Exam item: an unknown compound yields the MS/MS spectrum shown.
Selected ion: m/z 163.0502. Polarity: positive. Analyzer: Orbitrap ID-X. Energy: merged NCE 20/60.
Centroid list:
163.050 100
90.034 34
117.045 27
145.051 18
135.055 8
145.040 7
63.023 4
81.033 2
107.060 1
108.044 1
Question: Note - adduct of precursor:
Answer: [M+H]+
Question: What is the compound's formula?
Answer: C8H6N2O2
Question: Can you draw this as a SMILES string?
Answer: O=C(O)c1cccc2[nH]cnc12
